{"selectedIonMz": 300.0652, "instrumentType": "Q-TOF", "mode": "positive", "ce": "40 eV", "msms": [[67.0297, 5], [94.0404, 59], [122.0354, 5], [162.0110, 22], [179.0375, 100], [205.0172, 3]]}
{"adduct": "[M+H]+", "neutral_mass": "299.0574", "precursor_ion": "C14H11ClN5O+", "fragments": "205.0172 C10H6ClN2O+, 179.0375 C9H8ClN2+, 162.0110 C9H5ClN+, 122.0354 C5H4N3O+, 94.0404 C4H4N3+", "formula": "C14H10ClN5O", "rdbe": "12", "smiles": "Nc1nccnc1C(=O)Nc1ccc2c(Cl)cccc2n1"}
